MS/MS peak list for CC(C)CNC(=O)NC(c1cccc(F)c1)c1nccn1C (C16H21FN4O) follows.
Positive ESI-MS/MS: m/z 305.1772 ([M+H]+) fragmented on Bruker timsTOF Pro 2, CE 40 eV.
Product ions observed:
#1 121.0451	0.02
#2 148.0561	0.11
#3 188.0747	0.05 <C11H9FN2+>
#4 189.0827	1.00 <C11H10FN2+>
Ion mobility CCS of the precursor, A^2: 173.7
